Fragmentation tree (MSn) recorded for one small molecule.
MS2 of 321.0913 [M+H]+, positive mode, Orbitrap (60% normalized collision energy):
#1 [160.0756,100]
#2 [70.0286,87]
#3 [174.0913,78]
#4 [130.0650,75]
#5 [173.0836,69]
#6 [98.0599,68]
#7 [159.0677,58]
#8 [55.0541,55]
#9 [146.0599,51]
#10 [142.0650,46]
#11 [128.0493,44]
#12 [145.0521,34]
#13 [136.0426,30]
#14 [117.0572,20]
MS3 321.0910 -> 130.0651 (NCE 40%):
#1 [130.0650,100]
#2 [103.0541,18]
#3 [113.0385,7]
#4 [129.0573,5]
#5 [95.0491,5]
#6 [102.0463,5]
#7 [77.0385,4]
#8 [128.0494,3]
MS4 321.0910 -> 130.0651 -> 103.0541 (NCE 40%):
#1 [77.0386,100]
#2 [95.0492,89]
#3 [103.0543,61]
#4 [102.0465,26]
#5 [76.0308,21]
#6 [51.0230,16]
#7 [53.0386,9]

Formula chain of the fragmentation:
C15H17N2O4S+ -(C6H9NO4S)-> C9H8N+ -(CHN)-> C8H7+
Q: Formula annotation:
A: C15H16N2O4S
Q: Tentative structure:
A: c1ccc2c(C(=O)N3CCS(=O)(=O)CC3)cc(OC)nc2c1
